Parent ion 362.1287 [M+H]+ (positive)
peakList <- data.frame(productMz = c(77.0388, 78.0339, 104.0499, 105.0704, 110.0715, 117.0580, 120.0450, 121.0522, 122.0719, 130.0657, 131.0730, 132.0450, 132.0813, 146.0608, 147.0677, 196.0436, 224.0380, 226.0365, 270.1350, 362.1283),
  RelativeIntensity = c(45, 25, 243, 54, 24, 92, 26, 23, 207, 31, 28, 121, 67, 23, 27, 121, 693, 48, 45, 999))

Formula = C16H19N5O3S
Rdbe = 10
Groups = amide, aniline nitrogen, sulfonamide, benzene ring
Smiles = O=C(NCc1nnc2n1CCC2)c1cccc(N2CCCS2(=O)=O)c1
Instrument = Bruker timsTOF Pro 2
Collision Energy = 20/40/60 eV combined
Ccs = 186.8
